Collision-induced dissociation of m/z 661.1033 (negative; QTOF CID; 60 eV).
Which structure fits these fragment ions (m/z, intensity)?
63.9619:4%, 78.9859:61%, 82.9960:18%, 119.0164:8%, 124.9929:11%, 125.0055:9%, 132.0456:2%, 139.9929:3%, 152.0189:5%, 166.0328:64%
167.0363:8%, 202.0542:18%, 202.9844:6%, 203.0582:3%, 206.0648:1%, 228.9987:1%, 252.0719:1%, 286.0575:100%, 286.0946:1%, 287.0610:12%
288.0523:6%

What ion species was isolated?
[2M-H]-
What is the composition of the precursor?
C26H33N2O10S4-
State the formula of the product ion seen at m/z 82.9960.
C4H3S-
What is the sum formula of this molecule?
C13H17NO5S2
Which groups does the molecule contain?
carboxylic acid; amide; thiophene
What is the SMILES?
CC(CS(C)(=O)=O)N(C(=O)c1ccc(C(=O)O)s1)C1CC1
